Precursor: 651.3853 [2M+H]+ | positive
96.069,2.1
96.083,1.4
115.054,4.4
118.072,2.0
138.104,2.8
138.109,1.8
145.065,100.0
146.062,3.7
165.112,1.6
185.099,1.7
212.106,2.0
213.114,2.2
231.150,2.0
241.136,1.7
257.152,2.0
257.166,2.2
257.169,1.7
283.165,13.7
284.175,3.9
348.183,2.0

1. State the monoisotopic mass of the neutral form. 325.1903
2. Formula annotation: C18H23N5O
3. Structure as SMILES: CN(C)C1CN(C(=O)c2cccc(C3CC3)c2)CC1n1ccnn1
4. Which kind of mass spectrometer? Bruker timsTOF Pro 2
5. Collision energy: 60 eV
